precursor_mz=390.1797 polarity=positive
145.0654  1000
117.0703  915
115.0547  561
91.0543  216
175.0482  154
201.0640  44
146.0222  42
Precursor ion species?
[M+H]+
Best-fit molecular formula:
C21H22F3N3O
Annotate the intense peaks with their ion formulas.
175.0482 C7H6F3N2+; 145.0654 C10H9O+; 117.0703 C9H9+; 115.0547 C9H7+; 91.0543 C7H7+
Which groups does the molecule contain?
amide; benzene ring; pyridine; piperidine; trifluoromethyl
Give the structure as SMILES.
O=C(NC1CCN(c2ccc(C(F)(F)F)cn2)CC1)c1ccc2c(c1)CCC2
Instrument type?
Bruker timsTOF Pro 2
Energy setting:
60 eV
CCS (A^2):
196.1
